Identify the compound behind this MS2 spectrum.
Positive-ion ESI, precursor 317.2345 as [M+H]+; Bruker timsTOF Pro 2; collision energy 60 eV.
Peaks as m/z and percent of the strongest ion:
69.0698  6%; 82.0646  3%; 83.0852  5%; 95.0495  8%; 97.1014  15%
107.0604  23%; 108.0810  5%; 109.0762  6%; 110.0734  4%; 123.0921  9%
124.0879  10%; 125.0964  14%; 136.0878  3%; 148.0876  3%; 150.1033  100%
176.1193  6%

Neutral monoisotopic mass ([M+H]+): 317.2345 - 1.0073 = 316.2272 Da
A 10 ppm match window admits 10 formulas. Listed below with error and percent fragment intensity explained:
C15H29FN4O2 -0.7 ppm, 31%
C16H33N2O2P -2.3 ppm, 31%
C18H28N4O +2.9 ppm, 86%
C11H25FN10 +7.8 ppm, 75%
Fragments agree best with C18H28N4O, which has 7 rings plus double bonds and a +2.9 ppm error.
Peak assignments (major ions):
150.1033 C8H12N3+, loss of C10H17NO
125.0964 C8H13O+, loss of C10H16N4
124.0879 C6H10N3+, loss of C12H19NO
107.0604 C6H7N2+, loss of C12H22N2O
97.1014 C7H13+, loss of C11H16N4O
95.0495 C6H7O+, loss of C12H22N4
69.0698 C5H9+, loss of C13H20N4O
Matched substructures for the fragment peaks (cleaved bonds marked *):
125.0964 *C(=O)C1C(C)(C)C1(C)C
124.0879 *N(*)c1nc(C)cc(C)n1
107.0604 *c1nc(C)cc(C)n1
97.1014 *C1C(C)(C)C1(C)C
Hence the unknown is Cc1cc(C)nc(N2CCN(C(=O)C3C(C)(C)C3(C)C)CC2)n1, corresponding to C18H28N4O.
